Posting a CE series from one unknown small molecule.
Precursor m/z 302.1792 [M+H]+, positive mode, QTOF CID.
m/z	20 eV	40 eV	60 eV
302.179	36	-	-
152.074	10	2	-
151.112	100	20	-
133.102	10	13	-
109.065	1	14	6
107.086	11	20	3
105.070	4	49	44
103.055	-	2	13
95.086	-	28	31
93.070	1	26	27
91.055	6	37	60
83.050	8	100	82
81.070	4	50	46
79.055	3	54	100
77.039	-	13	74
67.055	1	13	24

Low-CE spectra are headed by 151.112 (C10H15O+); high-CE spectra are headed by 79.055 (C6H7+).
{"formula": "C15H27NO3S", "smiles": "CCS(=O)(=O)CC(C)NC1C2CCOC2C12CCCC2", "name": "N-[1-(ethanesulfonyl)propan-2-yl]-4-oxaspiro[bicyclo[3.2.0]heptane-6,1'-cyclopentan]-7-amine"}
